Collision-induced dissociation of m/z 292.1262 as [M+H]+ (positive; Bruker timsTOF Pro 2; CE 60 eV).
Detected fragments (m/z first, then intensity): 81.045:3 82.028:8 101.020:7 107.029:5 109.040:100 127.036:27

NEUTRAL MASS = 291.1183
PRECURSOR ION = C15H16F2N3O+
FRAGMENTS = 127.036 C7H5F2+, 109.040 C5H5N2O+, 107.029 C7H4F+, 82.028 C4H4NO+
FORMULA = C15H15F2N3O
RDBE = 9
GROUPS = amide; benzene ring; pyrazole; aryl fluoride
SMILES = Cn1cc(C(=O)N(Cc2c(F)cccc2F)C2CC2)cn1
